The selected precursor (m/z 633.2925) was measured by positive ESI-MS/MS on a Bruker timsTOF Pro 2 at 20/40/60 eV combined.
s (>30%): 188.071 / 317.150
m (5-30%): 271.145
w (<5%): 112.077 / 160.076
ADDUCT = [2M+H]+
FORMULA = C17H20N2O4
FRAGMENTS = 317.150 C17H21N2O4+, 271.145 C16H19N2O2+, 188.071 C11H10NO2+
SMILES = CC1(C(=O)O)CCN(C(=O)c2cccc(N3CCCC3=O)c2)C1
